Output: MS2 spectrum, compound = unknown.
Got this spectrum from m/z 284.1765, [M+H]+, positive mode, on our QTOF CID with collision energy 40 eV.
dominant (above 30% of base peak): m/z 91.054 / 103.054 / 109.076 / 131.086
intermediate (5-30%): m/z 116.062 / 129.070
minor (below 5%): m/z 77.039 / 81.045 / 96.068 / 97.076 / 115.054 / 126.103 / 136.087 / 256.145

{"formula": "C17H21N3O", "groups": "amide, benzene ring, imidazole", "name": "N-[2-(1-methyl-1H-imidazol-2-yl)ethyl]-1-phenylcyclobutane-1-carboxamide", "smiles": "Cn1ccnc1CCNC(=O)C1(c2ccccc2)CCC1"}
